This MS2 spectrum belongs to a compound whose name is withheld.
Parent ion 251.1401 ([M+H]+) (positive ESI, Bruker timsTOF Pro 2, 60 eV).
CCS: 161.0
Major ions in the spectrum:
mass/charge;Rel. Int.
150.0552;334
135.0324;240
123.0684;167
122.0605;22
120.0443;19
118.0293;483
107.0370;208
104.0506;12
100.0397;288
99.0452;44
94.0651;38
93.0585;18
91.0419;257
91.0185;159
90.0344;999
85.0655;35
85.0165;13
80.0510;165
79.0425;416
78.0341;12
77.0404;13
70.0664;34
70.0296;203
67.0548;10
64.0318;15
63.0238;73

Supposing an [M+H]+ ion, M works out to 251.1401 - 1.0073 = 250.1328 Da.
Accurate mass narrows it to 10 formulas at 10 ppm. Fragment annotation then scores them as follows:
C10H19FN2O4 -0.2 ppm, 13%
C13H18N2O3 +4.3 ppm, 75%
C11H15FN6 -5.6 ppm, 31%
C7H19N6O2P +8.4 ppm, 29%
C10H22N2O3S -9.2 ppm, 8%
The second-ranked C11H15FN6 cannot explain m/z 150.0552, whereas C13H18N2O3 assigns it as C8H8NO2+.
We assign C13H18N2O3, which fits the MS/MS peaks best (+4.3 ppm; RDBE = 6).
Going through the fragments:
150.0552 C8H8NO2+, loss of C5H11NO
135.0324 C7H5NO2+, loss of C6H14NO
118.0293 C7H4NO+, loss of C6H15NO2
100.0397 C4H6NO2+, loss of C9H13NO
91.0419 C6H5N+, loss of C7H14NO3
90.0344 C6H4N+, loss of C7H15NO3
79.0425 C5H5N+, loss of C8H14NO3
Explained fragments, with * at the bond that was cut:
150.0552 *C(=O)Cc1ccc(OC)cn1
135.0324 *Oc1ccc(CC(*)=O)nc1
118.0293 *C(=O)Cc1ccc(*)cn1
91.0419 *Cc1ccc(*)cn1
The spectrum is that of 2-(5-methoxypyridin-2-yl)-1-[(3R)-3-methoxypyrrolidin-1-yl]ethan-1-one, C13H18N2O3, SMILES COc1ccc(CC(=O)N2CCC(OC)C2)nc1.
